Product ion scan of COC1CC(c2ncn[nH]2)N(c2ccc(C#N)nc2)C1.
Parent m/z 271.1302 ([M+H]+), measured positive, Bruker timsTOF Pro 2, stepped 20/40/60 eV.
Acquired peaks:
# DOMINANT, 30-100%
170.0716 [C10H8N3+] 271.1306 [C13H15N6O+]
# INTERMEDIATE, 5-30%
104.0372 [C6H4N2+] 117.0454 [C7H5N2+] 120.0560 [C6H6N3+] 132.0562 [C7H6N3+] 143.0590 [C9H7N2+] 144.0561 [C8H6N3+] 176.0821 [C9H10N3O+] 202.0976 [C11H12N3O+] 239.1033 [C12H11N6+]
# MINOR, 0-5%
96.0560 [C4H6N3+]
